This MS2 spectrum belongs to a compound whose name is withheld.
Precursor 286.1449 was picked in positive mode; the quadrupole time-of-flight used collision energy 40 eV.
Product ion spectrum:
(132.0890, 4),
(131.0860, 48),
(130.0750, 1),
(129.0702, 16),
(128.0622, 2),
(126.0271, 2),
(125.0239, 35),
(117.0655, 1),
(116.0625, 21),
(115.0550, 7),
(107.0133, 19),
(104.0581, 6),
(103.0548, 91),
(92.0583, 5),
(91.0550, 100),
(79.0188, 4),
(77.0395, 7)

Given [M+H]+, one obtains M = 286.1449 - 1.0073 = 285.1376 Da.
Even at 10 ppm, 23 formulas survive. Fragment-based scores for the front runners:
C14H20FNO4 0.0 ppm, 88%
C17H19NO3 +4.0 ppm, 95%
C15H21F2NS +4.7 ppm, 89%
C11H20N5O2P +7.6 ppm, 90%
C10H16FN7O2 +9.4 ppm, 90%
Looks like C17H19NO3 is the answer: fragments fit, +4.0 ppm, RDBE 9.
With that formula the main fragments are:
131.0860 C10H11+, loss of C7H9NO3
129.0702 C10H9+, loss of C7H11NO3
125.0239 C6H5O3+, loss of C11H15N
116.0625 C9H8+, loss of C8H12NO3
107.0133 C6H3O2+, loss of C11H17NO
103.0548 C8H7+, loss of C9H13NO3
91.0550 C7H7+, loss of C10H13NO3
Which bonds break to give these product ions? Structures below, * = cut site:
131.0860 *CC1(c2ccccc2)CC1
129.0702 *CC1(c2ccccc2)CC1
125.0239 *Cc1cc(C(=O)O)co1
116.0625 *C1(c2ccccc2)CC1
Our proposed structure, CN(Cc1cc(C(=O)O)co1)CC1(c2ccccc2)CC1, matches the formula C17H19NO3.
